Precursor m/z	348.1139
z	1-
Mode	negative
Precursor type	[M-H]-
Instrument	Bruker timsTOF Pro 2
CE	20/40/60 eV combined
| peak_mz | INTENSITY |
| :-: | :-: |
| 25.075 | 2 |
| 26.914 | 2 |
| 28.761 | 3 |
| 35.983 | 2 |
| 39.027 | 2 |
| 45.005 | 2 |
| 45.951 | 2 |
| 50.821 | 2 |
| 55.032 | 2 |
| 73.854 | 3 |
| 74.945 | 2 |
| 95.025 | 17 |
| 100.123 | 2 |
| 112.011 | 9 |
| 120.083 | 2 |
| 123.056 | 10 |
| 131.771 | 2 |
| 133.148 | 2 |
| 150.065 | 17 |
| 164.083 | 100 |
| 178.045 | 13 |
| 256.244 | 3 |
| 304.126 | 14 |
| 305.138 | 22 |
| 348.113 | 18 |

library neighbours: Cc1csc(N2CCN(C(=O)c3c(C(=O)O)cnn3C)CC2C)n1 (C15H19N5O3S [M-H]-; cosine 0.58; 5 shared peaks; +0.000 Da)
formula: C15H19N5O3S
fragments: 304.126 C14H18N5OS-, 178.045 C8H8N3S-, 164.083 C8H10N3O-, 123.056 C6H7N2O-, 95.025 C4H3N2O-
groups: carboxylic acid, amide, piperazine, pyrazole, thiazole
name: 1-methyl-5-[3-methyl-4-(4-methyl-1,3-thiazol-2-yl)piperazine-1-carbonyl]-1H-pyrazole-3-carboxylic acid
smiles: Cc1csc(N2CCN(C(=O)c3cc(C(=O)O)nn3C)CC2C)n1
